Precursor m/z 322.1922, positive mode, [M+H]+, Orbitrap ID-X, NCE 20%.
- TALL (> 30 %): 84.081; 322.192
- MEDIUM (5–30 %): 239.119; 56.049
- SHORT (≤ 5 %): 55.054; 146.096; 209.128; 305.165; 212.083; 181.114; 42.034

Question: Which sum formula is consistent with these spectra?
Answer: C17H24FN3O2
Question: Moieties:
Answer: amide, secondary amine, aniline nitrogen, benzene ring, piperidine, piperazine, aryl fluoride
Question: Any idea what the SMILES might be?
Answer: O=C(COC1CCNCC1)N1CCN(c2ccc(F)cc2)CC1
